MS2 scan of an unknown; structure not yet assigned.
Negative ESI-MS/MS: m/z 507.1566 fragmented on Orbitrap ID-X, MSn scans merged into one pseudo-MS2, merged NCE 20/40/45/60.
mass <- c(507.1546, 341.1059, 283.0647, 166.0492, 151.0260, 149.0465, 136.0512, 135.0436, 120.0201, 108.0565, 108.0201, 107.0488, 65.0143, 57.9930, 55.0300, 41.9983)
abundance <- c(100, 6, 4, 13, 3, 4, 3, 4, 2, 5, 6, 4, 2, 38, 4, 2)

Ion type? [M-H]-
What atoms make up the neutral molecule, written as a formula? C23H24N8O4S
Propose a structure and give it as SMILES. COc1ccc(-c2nc(N3CCOCC3)c3sc(CN(C)c4ncc(C(=O)NO)cn4)cc3n2)cn1
